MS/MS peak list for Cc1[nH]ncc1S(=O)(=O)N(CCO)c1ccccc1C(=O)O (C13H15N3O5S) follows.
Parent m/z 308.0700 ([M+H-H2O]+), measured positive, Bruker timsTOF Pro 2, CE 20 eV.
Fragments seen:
118.065 17
134.054 4
134.061 7
145.007 100
145.054 3
146.060 24
162.055 12
162.060 3
163.015 2
163.063 30
290.061 71
308.072 30
Collision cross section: 163.4
